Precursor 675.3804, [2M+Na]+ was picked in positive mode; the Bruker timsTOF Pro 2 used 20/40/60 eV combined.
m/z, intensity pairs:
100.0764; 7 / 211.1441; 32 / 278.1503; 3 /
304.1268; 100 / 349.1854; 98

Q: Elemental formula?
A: C15H26N4O4
Q: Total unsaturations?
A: 5
Q: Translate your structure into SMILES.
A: CCNC(=O)NC(=O)CN1CCCCC1C(=O)N1CCOCC1
